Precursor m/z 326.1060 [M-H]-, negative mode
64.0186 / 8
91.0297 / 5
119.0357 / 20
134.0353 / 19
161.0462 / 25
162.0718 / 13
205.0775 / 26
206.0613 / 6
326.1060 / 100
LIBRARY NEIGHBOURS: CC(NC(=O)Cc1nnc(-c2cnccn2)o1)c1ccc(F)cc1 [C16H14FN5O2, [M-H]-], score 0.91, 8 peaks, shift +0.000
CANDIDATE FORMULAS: C10H22ClN5O3S (+0.3 ppm), C9H19F5N3O2P (-0.7 ppm), C18H18ClN3O (-1.7 ppm), C16H22FNOS2 (+1.8 ppm), C15H21NO5S (-2.3 ppm); 22 CHNOPSFCl formulas within 5 ppm
FORMULA: C15H21NO5S
SMILES: COc1ccc(OCC(=O)N(C)C2(C)CCS(=O)(=O)C2)cc1
INSTRUMENT: Orbitrap ID-X
COLLISION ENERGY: stepped or merged NCE 20/30/60
